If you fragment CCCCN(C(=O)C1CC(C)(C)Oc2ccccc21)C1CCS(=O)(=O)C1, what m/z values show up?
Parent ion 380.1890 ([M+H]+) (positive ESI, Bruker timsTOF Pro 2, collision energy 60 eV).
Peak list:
"m/e","INTENSITY","assignment"
"107.050","999","C7H7O+"
"133.029","795","C8H5O2+"
"161.097","641","C11H13O+"
"146.073","536","C10H10O+"
"105.034","505","C7H5O+"
"91.055","474","C7H7+"
"77.040","420","C6H5+"
"133.065","343","C9H9O+"
"105.070","325","C8H9+"
"119.050","283","C8H7O+"
"132.058","252","C9H8O+"
"131.050","176","C9H7O+"
"145.066","173","C10H9O+"
"112.113","170","C7H14N+"
"121.066","163","C8H9O+"
"128.063","153","C10H8+"
CCS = 191.5
